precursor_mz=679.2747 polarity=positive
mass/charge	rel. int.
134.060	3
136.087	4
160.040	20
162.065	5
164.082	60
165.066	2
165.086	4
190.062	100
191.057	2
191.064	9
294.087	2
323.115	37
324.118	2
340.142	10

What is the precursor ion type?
[2M+H]+
Q: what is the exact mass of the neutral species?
339.1331
Which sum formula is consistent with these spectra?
C17H17N5O3
MS2 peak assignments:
340.142 C17H18N5O3+, 323.115 C17H15N4O3+, 190.062 C9H8N3O2+, 164.082 C8H10N3O+, 162.065 C8H8N3O+, 160.040 C9H6NO2+, 136.087 C7H10N3+, 134.060 C8H8NO+
Key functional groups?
amide; urea; benzene ring; furan; pyrazole
Enter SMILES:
Cn1nc(-c2ccco2)cc1NC(=O)NCc1cccc(C(N)=O)c1
Name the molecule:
3-[({[3-(furan-2-yl)-1-methyl-1H-pyrazol-5-yl]carbamoyl}amino)methyl]benzamide
Instrument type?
Bruker timsTOF Pro 2
Which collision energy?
60 eV
CCS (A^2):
239.0
